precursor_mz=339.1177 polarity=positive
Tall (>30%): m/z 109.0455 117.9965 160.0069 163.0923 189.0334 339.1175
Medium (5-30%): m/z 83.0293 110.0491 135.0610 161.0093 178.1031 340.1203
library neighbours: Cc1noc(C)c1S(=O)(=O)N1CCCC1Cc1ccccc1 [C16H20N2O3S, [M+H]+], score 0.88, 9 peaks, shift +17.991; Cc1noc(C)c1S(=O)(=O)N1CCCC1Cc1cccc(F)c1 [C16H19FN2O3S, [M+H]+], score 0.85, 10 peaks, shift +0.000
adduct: [M+H]+
candidate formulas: C16H19FN2O3S (+1.1 ppm), C15H22Cl2F2N2 (-7.1 ppm), C13H23FN2O3S2 (-8.8 ppm); 80 CHNOPSFCl formulas within 10 ppm
formula: C16H19FN2O3S
diagnostic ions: 109.0455 = fluorobenzyl
smiles: Cc1noc(C)c1S(=O)(=O)N1CCCC1Cc1ccc(F)cc1
instrument: Bruker timsTOF Pro 2
collision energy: stepped 20/40/60 eV
ccs: 164.5
